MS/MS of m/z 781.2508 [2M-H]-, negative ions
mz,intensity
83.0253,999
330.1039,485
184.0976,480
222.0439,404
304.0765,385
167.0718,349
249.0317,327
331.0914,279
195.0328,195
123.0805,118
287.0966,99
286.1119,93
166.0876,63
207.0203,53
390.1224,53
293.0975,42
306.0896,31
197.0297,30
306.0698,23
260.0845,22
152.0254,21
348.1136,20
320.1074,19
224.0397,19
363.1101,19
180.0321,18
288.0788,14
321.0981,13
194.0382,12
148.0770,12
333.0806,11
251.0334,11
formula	C19H22ClN3O4
fragments	222.0439 C10H9ClN3O-, 195.0328 C9H8ClN2O-, 184.0976 C9H14NO3-, 167.0718 C9H11O3-, 83.0253 C3H3N2O-
groups	carboxylic acid, amide, benzene ring, aryl chloride
smiles	Cc1nc(C(NC(=O)CC2CCC(C(=O)O)CC2)c2ccc(Cl)cc2)no1
instrument	Bruker timsTOF Pro 2
collision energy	60 eV
ccs	276.1
